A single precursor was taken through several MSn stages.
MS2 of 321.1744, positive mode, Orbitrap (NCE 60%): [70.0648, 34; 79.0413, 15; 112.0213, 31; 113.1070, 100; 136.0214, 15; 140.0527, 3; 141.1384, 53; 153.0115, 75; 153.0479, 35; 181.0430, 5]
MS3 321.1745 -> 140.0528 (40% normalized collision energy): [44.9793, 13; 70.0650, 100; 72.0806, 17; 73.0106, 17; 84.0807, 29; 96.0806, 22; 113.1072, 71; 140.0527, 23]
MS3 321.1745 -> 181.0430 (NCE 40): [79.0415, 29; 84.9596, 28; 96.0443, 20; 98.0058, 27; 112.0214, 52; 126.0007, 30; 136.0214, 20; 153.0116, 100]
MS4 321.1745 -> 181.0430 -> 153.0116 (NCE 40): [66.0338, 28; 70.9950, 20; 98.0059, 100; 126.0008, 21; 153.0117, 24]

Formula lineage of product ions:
C16H25N4OS+ -(C8H16N2)-> C8H9N2OS+ -(C2H4)-> C6H5N2OS+
1. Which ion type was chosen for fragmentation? [M+H]+
2. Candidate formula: C16H24N4OS
3. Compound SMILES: Cc1nsc(NC2CC2)c1C(=O)N1CCC(N2CCCC2)C1
